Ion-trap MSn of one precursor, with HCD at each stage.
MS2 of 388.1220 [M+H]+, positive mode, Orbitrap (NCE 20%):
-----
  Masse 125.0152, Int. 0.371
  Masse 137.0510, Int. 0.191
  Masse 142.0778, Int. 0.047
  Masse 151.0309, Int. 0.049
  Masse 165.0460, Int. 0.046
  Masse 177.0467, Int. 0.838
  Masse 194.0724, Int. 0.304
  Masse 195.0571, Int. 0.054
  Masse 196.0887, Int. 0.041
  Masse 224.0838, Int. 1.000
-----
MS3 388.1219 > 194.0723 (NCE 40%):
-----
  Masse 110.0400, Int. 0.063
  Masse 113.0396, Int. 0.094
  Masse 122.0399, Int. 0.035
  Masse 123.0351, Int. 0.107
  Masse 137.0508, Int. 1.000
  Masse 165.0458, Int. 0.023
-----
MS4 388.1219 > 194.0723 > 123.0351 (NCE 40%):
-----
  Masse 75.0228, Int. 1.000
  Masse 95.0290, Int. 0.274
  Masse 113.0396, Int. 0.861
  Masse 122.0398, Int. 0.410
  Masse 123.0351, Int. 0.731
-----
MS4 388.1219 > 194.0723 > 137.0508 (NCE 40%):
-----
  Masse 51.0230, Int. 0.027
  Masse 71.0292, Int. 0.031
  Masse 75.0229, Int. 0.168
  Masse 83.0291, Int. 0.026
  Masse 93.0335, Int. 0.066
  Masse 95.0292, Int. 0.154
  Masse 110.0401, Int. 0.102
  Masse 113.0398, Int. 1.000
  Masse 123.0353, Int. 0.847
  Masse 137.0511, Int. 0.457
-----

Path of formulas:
C20H20ClFN3O2+ -(C11H11ClO)-> C9H9FN3O+ -(C2H3NO)-> C7H6FN2+
formula	C20H19ClFN3O2
smiles	Fc1ccc(-c2noc(CNC3(Cc4ccc(Cl)cc4)CCOC3)n2)cc1
